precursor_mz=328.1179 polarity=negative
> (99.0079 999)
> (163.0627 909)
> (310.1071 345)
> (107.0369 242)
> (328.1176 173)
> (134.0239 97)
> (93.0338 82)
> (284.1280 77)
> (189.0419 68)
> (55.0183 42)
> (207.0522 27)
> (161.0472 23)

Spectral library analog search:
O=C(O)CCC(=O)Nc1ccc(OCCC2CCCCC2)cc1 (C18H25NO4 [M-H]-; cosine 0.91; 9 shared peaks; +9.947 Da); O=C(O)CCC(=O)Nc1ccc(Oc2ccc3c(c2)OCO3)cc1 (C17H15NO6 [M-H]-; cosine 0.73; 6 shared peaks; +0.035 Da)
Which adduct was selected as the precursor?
[M-H]-
Molecular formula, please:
C18H19NO5
Major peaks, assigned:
310.1071 C18H16NO4-, 284.1280 C17H18NO3-, 189.0419 C10H7NO3-, 134.0239 C7H4NO2-, 107.0369 C6H5NO-, 99.0079 C4H3O3-, 93.0338 C6H5O-, 55.0183 C3H3O-
What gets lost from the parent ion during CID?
H2O (water) to 310.1071; CO2 (carbon dioxide) to 284.1280
Best-matching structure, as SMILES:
O=C(O)CCC(=O)Nc1ccc(OCCOc2ccccc2)cc1
Chemical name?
4-oxo-4-[4-(2-phenoxyethoxy)anilino]butanoic acid
Instrument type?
Orbitrap ID-X
Which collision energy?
NCE 30%
